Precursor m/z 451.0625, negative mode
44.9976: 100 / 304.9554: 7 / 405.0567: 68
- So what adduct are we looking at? [M+HCOO]-
- So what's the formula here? C17H19BrN4O3
- Best-matching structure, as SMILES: COc1ccc(Br)c(C(=O)N2CCC(n3cc(NC(C)=O)cn3)C2)c1
- Instrument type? Orbitrap ID-X
- CE: 20% (normalized)
